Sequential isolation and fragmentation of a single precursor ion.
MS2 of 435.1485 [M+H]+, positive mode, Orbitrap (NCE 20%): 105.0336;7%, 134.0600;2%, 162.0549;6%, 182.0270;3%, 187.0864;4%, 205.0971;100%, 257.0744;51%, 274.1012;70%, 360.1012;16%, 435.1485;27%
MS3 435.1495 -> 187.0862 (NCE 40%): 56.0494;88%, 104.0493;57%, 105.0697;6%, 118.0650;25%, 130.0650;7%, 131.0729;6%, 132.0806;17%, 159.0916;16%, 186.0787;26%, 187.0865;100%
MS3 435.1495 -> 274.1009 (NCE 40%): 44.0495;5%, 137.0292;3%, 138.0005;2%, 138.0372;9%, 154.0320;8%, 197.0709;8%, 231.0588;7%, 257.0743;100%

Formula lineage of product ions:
C23H23N4O3S+ -(C9H7NO2)-> C14H16N3OS+
Determine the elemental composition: C23H22N4O3S
Best-matching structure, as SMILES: O=C(CNC(=O)c1ccccc1)NCCSc1ccc(C(=O)Nc2ccccc2)cn1
Common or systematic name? N-PHENYL-6-({2-[2-(PHENYLFORMAMIDO)ACETAMIDO]ETHYL}SULFANYL)PYRIDINE-3-CARBOXAMIDE
